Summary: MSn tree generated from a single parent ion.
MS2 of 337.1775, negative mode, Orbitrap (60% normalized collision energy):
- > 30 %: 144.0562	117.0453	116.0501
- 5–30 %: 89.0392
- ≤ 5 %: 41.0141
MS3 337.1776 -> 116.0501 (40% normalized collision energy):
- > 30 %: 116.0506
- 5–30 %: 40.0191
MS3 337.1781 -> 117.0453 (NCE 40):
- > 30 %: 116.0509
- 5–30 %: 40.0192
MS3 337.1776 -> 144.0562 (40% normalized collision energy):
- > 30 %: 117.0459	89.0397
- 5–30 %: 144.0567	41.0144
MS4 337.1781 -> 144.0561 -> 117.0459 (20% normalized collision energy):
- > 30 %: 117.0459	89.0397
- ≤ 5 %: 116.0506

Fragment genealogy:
C18H21N6O- -(C11H16N4O)-> C7H5N2-
C18H21N6O- -(C10H15N3O)-> C8H6N3- -(CHN)-> C7H5N2-
1. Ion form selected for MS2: [M-H]-
2. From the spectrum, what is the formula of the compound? C18H22N6O
3. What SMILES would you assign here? CC(C)c1cc(C(=O)NCCn2cc(-c3ccccc3)nn2)n(C)n1
